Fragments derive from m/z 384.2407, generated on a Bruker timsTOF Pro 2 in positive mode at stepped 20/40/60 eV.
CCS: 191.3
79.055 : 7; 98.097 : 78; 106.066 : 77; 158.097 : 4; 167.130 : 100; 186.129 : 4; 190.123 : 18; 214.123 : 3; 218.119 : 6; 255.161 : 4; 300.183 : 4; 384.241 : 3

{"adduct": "[M+H]+", "formula": "C21H29N5O2", "fragments": "300.183 C16H22N5O+; 255.161 C15H19N4+; 218.119 C13H16NO2+; 190.123 C12H16NO+; 167.130 C8H15N4+; 106.066 C7H8N+; 98.097 C6H12N+; 79.055 C6H7+", "smiles": "CC(C)CC(=O)NC(C(=O)N1CCC(Cn2ccnn2)CC1)c1ccccc1"}
